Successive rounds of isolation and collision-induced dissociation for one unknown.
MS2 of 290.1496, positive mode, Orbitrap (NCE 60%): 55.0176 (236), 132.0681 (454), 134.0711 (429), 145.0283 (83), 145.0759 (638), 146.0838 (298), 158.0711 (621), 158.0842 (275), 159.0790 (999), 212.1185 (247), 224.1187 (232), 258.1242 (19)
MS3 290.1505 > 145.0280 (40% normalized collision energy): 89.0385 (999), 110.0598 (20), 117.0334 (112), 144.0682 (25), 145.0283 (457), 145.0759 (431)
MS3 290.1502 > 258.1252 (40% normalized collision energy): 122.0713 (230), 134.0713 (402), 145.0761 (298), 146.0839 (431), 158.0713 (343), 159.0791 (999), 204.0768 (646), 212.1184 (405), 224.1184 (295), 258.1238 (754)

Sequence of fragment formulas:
C15H20N3O3+ -(CH4O)-> C14H16N3O2+
What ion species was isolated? [M+H]+. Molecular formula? C15H19N3O3. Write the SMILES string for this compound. C12CC3CC1CN(c1ncc(C)cc1[N+](=O)[O-])C2C3OC.
